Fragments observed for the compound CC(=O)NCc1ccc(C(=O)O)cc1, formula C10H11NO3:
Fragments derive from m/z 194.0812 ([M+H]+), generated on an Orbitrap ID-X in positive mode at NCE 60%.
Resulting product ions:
abundant: 107.049
less abundant: 79.054, 95.049, 135.044
low abundance: 77.038
